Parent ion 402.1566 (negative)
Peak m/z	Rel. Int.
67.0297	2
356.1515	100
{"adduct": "[M+HCOO]-", "formula": "C21H19N5O", "precursor_ion": "C22H20N5O3-", "fragments": "356.1515 C21H18N5O-", "neutral_losses": "CH2O2 (formic acid from the adduct) to 356.1515", "rdbe": "15", "smiles": "c1c(Cn2ccnc2)cccc1C(=O)Nc1ccc(Cn2ccnc2)cc1", "instrument": "Orbitrap ID-X", "collision_energy": "15% (normalized)"}
